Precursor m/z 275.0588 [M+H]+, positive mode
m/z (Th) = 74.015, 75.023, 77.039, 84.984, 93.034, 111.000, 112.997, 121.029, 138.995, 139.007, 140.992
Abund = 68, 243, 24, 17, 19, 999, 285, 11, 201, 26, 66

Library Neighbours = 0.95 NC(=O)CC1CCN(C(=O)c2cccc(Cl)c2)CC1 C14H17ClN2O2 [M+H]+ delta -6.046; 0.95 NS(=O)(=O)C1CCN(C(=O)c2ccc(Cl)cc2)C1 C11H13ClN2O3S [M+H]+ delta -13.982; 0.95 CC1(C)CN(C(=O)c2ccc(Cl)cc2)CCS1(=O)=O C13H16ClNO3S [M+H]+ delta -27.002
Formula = C14H11ClN2O2
Fragments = 138.995 C7H4ClO+; 111.000 C6H4Cl+; 75.023 C6H3+
Smiles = NC(=O)c1ccc(NC(=O)c2ccc(Cl)cc2)cc1
Name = 4-(4-chlorobenzamido)benzamide
Instrument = Bruker timsTOF Pro 2
Collision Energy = 60 eV
Ccs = 169.8
